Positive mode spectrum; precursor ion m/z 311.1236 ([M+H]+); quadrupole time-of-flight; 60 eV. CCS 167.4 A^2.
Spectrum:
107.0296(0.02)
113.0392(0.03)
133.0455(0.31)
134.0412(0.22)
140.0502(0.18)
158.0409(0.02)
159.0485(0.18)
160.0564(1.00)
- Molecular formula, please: C15H19FN2O2S
- Any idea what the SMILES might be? CCCCS(=O)(=O)N(C)Cc1ccc(F)c2cccnc12
- Name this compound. N-[(5-fluoroquinolin-8-yl)methyl]-N-methylbutane-1-sulfonamide
